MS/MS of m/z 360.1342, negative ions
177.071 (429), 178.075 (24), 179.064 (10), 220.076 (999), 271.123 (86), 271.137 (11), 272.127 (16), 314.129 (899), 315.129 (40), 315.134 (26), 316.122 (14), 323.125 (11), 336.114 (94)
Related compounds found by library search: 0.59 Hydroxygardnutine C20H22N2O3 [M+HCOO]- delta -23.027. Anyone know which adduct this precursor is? [M+HCOO]-. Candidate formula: C12H21N5O3S. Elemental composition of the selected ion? C13H22N5O5S-. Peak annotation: 314.129 C12H20N5O3S-; 220.076 C7H14N3O3S-; 177.071 C6H13N2O2S-. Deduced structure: Cc1[nH]ncc1CNC(=O)N1CCCN(S(C)(=O)=O)CC1. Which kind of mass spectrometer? Bruker timsTOF Pro 2. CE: 20 eV. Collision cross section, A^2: 177.5.
